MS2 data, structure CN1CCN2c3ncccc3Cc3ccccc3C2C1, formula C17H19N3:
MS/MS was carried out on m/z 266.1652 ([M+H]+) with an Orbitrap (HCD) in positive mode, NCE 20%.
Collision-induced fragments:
strong (>30%): 72.081 266.165
medium (5-30%): 195.091 209.107
